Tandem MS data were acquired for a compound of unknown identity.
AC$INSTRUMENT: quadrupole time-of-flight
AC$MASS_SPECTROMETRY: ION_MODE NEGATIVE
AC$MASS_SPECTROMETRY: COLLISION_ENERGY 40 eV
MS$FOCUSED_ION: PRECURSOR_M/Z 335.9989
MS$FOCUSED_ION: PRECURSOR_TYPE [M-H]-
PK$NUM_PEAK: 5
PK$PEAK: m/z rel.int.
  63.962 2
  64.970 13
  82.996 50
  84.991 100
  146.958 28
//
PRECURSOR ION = C12H9F3NO3S2-
FRAGMENTS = 146.958 C4H3O2S2-, 84.991 CF3O-, 82.996 C4H3S-
FORMULA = C12H10F3NO3S2
RDBE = 7
GROUPS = sulfonamide, benzene ring, thiophene, trifluoromethyl
SMILES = O=S(=O)(NCc1ccccc1OC(F)(F)F)c1ccsc1
